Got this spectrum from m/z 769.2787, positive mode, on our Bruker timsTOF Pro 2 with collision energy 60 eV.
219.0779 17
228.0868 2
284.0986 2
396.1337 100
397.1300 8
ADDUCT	[2M+Na]+
FORMULA	C19H20FN3O4
SMILES	c1ccc(OCCNC(=O)c2cc(NC(C)=O)cc(NC(C)=O)c2)c(F)c1
